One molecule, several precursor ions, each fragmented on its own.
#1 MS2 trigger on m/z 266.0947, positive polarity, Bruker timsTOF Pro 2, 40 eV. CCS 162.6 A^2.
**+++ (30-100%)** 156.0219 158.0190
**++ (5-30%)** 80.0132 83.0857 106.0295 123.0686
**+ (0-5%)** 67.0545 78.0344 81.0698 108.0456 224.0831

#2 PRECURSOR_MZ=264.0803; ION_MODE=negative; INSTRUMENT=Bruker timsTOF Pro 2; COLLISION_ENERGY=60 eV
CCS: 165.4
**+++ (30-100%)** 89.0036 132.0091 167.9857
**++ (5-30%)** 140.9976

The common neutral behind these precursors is 265.0874 from 266.0947 as [M+H]+, 265.0876 from 264.0803 as [M-H]-.
{"formula": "C14H16ClNO2", "fragments": "from the [M-H]- precursor, 167.9857 C7H3ClNO2-, 132.0091 C7H2NO2-, 89.0036 C6HO-", "smiles": "C1(CC(=O)Nc2ccc(OC)c(Cl)c2)C=CCC1"}
